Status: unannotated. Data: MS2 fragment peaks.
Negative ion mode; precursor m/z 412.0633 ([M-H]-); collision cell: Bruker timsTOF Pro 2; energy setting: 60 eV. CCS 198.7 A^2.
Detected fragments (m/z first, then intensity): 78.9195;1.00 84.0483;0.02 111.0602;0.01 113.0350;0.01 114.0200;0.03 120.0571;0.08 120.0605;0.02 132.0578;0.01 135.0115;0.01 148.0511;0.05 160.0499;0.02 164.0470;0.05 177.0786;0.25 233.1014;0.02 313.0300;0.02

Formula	C15H20BrN5O4
Smiles	CC(=O)NCC(=O)NCC(=O)Nc1cnc(N2CCOCC2)c(Br)c1
